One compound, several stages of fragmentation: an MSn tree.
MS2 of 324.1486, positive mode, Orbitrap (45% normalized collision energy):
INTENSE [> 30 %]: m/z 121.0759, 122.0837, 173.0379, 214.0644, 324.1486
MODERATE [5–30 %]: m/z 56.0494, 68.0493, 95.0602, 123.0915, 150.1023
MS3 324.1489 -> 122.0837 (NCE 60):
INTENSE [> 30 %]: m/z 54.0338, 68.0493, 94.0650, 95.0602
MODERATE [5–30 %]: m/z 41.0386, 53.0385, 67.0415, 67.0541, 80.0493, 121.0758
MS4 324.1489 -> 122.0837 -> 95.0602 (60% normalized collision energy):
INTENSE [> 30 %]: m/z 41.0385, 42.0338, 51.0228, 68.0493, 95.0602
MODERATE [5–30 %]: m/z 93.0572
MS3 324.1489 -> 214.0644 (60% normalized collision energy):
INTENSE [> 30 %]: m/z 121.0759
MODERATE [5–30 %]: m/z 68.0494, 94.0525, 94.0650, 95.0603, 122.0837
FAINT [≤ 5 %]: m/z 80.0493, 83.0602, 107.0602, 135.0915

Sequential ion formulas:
C14H22N5O2S+ -(C7H12N3O2S)-> C7H10N2+ -(C2H3)-> C5H7N2+
C14H22N5O2S+ -(C6H10N2)-> C8H12N3O2S+
{"adduct": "[M+H]+", "formula": "C14H21N5O2S", "smiles": "Cc1cnn(CC2CN(S(=O)(=O)c3c(C)nn(C)c3C)C2)c1"}
